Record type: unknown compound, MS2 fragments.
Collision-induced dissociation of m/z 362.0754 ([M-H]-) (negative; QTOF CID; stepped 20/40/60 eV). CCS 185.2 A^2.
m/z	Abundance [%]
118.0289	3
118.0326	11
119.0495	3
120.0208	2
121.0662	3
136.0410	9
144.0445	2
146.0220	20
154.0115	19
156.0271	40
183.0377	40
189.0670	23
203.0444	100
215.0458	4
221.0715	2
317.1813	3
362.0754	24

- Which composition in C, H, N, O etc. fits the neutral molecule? C17H12F3N3O3
- Which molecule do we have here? 2-(1,2-benzoxazol-3-yl)-N-{[(2,3,4-trifluorophenyl)carbamoyl]methyl}acetamide
- Putative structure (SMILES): O=C(Cc1noc2ccccc12)NCC(=O)Nc1ccc(F)c(F)c1F
